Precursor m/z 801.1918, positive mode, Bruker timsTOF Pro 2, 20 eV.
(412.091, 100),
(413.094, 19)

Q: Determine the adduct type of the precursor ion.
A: [2M+Na]+
Q: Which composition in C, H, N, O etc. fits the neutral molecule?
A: C16H18F3N3O3S
